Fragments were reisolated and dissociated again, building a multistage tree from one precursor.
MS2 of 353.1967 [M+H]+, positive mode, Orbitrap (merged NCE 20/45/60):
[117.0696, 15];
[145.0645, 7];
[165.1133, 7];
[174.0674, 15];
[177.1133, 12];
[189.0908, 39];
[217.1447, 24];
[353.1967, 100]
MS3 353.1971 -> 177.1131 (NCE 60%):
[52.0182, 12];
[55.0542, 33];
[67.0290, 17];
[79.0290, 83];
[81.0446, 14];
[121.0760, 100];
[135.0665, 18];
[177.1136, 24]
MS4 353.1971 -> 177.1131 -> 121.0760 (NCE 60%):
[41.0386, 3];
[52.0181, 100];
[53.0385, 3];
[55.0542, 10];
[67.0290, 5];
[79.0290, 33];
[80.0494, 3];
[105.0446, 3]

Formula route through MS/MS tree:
C20H25N4O2+ -(C11H12O2)-> C9H13N4+ -(C2H4N2)-> C7H9N2+
{"formula": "C20H24N4O2", "smiles": "c1nc(N2CCCC2)cc(N2CCCC2c2ccc3c(c2)OCCO3)n1"}
